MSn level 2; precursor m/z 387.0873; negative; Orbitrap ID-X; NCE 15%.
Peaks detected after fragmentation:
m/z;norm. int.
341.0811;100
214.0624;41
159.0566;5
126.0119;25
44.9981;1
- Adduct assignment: [M+HCOO]-
- Suggest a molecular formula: C17H15ClN4O2
- Looking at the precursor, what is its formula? C18H16ClN4O4-
- Major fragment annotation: 341.0811 C17H14ClN4O2-; 214.0624 C11H8N3O2-; 126.0119 C6H5ClN-
- What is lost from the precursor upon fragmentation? CH2O2 (formic acid from the adduct) to 341.0811
- Notes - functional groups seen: urea, benzene ring, aryl chloride
- SMILES: Cn1nc(CNC(=O)Nc2ccccc2Cl)c2ccccc2c1=O
